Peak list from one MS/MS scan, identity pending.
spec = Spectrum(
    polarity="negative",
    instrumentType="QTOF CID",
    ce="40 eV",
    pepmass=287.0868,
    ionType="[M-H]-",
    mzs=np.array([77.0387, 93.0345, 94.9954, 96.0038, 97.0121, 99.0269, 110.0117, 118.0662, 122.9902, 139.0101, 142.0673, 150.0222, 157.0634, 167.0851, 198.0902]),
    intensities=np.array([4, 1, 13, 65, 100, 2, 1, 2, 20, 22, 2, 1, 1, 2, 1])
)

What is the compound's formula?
C15H16N2O2S
What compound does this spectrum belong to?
2-phenyl-2-[2-(thiophen-2-yl)acetamido]propanamide
Molecular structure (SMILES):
c1(CC(=O)NC(C)(C(N)=O)c2ccccc2)cccs1
